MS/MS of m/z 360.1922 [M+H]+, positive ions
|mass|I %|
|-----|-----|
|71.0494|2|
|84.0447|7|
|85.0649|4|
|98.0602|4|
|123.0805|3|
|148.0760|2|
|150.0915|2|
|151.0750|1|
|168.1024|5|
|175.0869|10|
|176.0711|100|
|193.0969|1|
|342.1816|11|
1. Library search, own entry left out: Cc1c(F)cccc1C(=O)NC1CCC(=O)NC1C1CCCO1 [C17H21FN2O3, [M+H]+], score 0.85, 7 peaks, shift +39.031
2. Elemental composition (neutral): C19H25N3O4
3. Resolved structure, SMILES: O=C1CCC(NC(=O)c2cc3c([nH]c2=O)CCCC3)C(C2CCCO2)N1
4. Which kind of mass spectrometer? Bruker timsTOF Pro 2
5. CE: 40 eV
6. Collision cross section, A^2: 189.3
